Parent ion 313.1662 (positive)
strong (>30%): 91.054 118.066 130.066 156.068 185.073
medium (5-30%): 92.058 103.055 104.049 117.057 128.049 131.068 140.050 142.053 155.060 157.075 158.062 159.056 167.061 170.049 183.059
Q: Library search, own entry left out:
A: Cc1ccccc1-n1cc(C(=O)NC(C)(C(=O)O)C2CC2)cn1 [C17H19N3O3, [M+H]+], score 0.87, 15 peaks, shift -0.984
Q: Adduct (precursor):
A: [M+H]+
Q: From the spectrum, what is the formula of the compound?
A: C17H20N4O2
Q: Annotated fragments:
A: 185.073 C11H9N2O+; 167.061 C11H7N2+; 157.075 C10H9N2+; 156.068 C10H8N2+; 155.060 C10H7N2+; 142.053 C9H6N2+; 140.050 C10H6N+; 91.054 C7H7+
Q: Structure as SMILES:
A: Cc1ccccc1-n1cc(C(=O)NC2CCC(C(N)=O)C2)cn1
Q: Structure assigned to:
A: rac-N-[(1R,3S)-3-carbamoylcyclopentyl]-1-(2-methylphenyl)-1H-pyrazole-4-carboxamide
Q: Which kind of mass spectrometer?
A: Bruker timsTOF Pro 2
Q: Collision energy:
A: 60 eV
Q: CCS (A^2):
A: 180.6
